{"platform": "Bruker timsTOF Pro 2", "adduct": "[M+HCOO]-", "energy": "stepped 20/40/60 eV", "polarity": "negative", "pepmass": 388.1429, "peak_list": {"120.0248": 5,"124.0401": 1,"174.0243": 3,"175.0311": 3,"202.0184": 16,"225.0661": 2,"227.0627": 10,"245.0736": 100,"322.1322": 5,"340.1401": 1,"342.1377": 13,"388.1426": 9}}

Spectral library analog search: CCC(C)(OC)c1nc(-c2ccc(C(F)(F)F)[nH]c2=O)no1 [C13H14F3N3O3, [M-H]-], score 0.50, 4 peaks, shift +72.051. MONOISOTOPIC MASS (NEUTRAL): 343.1445. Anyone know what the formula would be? C17H18FN5O2. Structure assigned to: 2-fluoro-5-{3-hydroxy-3-[(4-methyl-4H-1,2,4-triazol-3-yl)methyl]piperidine-1-carbonyl}benzonitrile. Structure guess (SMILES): Cn1cnnc1CC1(O)CCCN(C(=O)c2ccc(F)c(C#N)c2)C1.
